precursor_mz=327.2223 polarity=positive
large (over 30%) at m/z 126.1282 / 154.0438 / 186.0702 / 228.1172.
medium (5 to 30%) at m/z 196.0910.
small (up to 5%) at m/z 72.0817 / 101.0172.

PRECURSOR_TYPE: [M+H]+. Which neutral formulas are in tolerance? C16H30N4OS (+3.0 ppm), C12H30N4O6 (-4.6 ppm), C9H27FN10S (+7.8 ppm), C17H31N2O2P (+8.3 ppm); 16 CHNOPSFCl formulas within 10 ppm. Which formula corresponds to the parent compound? C16H30N4OS. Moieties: methoxy, tertiary amine. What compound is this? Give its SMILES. COCCc1nsc(N(CCN2CCCCCC2)C(C)C)n1. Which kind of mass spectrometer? Bruker timsTOF Pro 2. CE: 40 eV. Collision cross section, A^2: 175.3.
